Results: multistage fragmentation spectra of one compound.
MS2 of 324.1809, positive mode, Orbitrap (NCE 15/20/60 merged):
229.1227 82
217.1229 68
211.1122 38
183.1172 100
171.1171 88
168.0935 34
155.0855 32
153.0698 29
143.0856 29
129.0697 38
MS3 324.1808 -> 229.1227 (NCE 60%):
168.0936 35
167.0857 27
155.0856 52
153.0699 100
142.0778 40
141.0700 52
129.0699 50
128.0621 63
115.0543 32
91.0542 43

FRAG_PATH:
C17H26NO5+ -(C2H9NO3)-> C15H17O2+
- How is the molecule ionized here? [M+NH4]+
- Write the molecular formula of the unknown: C17H22O5
- From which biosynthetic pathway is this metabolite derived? Terpenoids / Sesquiterpenoids / Germacrane sesquiterpenoids
- Proposed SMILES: C=C1C(=O)OC2C=C(COC(C)=O)CCC=C(CO)CCC12
- Name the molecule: Perymeniolide
- Typical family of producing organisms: Asteraceae
